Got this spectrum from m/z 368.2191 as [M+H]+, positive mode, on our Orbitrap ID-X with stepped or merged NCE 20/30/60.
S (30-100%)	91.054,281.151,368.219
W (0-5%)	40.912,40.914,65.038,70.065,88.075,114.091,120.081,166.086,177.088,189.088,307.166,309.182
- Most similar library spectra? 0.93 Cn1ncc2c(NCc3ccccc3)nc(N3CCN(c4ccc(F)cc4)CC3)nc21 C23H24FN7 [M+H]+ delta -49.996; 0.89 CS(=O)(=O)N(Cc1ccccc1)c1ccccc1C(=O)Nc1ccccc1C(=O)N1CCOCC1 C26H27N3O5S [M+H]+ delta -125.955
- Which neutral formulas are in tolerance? C19H25N7O (-0.6 ppm), C18H35ClFNOS (+1.7 ppm), C18H29N3O5 (+3.0 ppm), C16H26FN7O2 (-3.8 ppm), C21H34ClNS (+4.8 ppm); 19 CHNOPSFCl formulas within 5 ppm
- Which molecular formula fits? C19H25N7O
- The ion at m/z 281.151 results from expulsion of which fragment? C4H9NO
- Do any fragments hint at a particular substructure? 91.054 = benzyl/tropylium
- 2D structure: Cn1ncc2c(NCc3ccccc3)nc(N3CCN(CCO)CC3)nc21
